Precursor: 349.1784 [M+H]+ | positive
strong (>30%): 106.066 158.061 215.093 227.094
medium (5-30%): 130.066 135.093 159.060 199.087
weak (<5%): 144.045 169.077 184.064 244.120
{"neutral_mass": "348.1699", "candidate_formulas": "C15H28N2O5S (-2.2 ppm), C19H20N6O (+3.6 ppm), C18H30ClFOS (+6.1 ppm), C14H20F4N6 (+7.4 ppm); 51 CHNOPSFCl formulas within 10 ppm", "formula": "C19H20N6O", "precursor_ion": "C19H21N6O+", "smiles": "Cc1ccc2c(c1)c(=O)n(C)c1nnc(CNC(C)c3cccnc3)n21", "name": "4,7-dimethyl-1-({[1-(pyridin-3-yl)ethyl]amino}methyl)-4H,5H-[1,2,4]triazolo[4,3-a]quinazolin-5-one", "instrument": "Bruker timsTOF Pro 2", "collision_energy": "40 eV", "ccs": "178.9"}
